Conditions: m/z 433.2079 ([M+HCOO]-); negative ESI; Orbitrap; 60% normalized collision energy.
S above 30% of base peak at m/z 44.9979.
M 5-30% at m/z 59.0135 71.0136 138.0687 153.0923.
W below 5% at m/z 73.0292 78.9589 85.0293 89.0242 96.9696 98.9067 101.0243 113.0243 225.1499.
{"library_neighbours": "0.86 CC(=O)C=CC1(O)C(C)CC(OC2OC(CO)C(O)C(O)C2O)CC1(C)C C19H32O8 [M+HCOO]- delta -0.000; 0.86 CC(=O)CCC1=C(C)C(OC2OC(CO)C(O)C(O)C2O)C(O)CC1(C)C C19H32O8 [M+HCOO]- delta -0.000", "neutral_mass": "388.2097", "formula": "C19H32O8", "precursor_ion": "C20H33O10-", "diagnostic_ions": "59.0135 = acetate or sugar cross-ring ion", "class": "Fatty acyl glycosides", "smiles": "CC(C=CC1(O)C(C)CC(=O)CC1(C)C)OC1OC(CO)C(O)C(O)C1O", "name": "Dihydroroseoside"}
